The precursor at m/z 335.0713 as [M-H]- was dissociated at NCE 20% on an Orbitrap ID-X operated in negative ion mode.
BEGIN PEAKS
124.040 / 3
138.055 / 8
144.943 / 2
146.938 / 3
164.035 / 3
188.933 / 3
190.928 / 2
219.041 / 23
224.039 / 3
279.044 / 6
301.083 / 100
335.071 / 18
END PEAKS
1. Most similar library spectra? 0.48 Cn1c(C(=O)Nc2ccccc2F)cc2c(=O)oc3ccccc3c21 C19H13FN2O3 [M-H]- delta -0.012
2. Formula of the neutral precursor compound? C15H16N2O5S
3. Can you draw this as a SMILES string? CC1SC(C)C(=O)N(CC(=O)Nc2ccc3c(c2)OCO3)C1=O
